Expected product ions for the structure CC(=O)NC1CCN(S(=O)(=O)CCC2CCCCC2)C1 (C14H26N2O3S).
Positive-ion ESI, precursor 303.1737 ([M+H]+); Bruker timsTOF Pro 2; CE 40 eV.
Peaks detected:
mz,intensity,formula
69.0698,100,C5H9+
70.0652,73,C4H8N+
87.0918,41,C4H11N2+
261.1627,40,C12H25N2O2S+
83.0851,30,C6H11+
129.1024,17,C6H13N2O+
111.1174,15,C8H15+
68.0492,9,C4H6N+
